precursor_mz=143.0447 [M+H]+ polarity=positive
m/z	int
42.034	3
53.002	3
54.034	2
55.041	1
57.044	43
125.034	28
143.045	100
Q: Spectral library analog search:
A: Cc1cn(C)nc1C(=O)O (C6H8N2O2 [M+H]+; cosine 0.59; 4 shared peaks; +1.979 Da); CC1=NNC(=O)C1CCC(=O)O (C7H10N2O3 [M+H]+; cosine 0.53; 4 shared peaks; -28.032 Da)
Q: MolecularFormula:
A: C5H6N2O3
Q: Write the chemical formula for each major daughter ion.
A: 125.034 C5H5N2O2+, 57.044 C2H5N2+
Q: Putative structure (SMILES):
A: Cn1[nH]cc(C(=O)O)c1=O
Q: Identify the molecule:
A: 5-hydroxy-1-methyl-1H-pyrazole-4-carboxylic acid
Q: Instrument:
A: Orbitrap ID-X, MSn scans merged into one pseudo-MS2
Q: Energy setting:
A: NCE 20/40/45/60 merged
